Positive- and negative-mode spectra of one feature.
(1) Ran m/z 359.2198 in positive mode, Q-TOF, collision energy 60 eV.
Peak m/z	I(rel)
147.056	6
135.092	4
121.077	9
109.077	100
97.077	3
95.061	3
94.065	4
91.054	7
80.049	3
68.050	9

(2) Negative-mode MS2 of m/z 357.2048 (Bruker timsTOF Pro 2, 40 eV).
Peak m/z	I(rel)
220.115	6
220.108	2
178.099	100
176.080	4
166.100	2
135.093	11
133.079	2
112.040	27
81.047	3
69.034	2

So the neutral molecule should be 358.2125 from 359.2198 as [M+H]+; 358.2121 from 357.2048 as [M-H]-.
Formula: C18H26N6O2
Fragments: from the [M+H]+ precursor, 147.056 C8H7N2O+, 121.077 C7H9N2+, 109.077 C6H9N2+, 94.065 C6H8N+, 68.050 C4H6N+
Smiles: CCN1C(=O)CCC(C(=O)NCc2cn(C)nc2C)C1c1ccnn1C
